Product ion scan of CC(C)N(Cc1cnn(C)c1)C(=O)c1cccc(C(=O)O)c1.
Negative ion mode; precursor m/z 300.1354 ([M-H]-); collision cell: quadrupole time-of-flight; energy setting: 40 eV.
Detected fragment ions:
77.0387 24 C6H5-
120.0444 2 C7H6NO-
123.0925 7 C7H11N2-
162.0924 100 C10H12NO-
